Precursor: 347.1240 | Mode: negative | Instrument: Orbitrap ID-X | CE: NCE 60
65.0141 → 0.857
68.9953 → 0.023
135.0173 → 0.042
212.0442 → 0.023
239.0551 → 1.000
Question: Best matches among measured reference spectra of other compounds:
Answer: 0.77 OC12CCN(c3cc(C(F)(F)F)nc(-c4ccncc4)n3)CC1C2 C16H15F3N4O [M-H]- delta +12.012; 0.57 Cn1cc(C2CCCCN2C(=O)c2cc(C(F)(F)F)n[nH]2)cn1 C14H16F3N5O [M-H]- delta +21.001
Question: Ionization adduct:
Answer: [M-H]-
Question: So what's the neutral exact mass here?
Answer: 348.1310
Question: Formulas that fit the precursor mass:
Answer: C11H21N6O5P (+0.5 ppm), C16H15F3N6 (+0.7 ppm), C9H23F2N6O2PS (+1.1 ppm), C16H23F2O4P (+3.1 ppm), C23H18F2O (-3.7 ppm); 40 CHNOPSFCl formulas within 5 ppm
Question: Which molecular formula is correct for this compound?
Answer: C16H15F3N6
Question: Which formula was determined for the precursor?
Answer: C16H14F3N6-
Question: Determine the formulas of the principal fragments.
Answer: 239.0551 C10H6F3N4-
Question: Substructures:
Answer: pyridine, pyrazole, pyrimidine, trifluoromethyl
Question: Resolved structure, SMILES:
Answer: Cc1c(CNc2cc(C(F)(F)F)nc(-c3cccnc3)n2)cnn1C
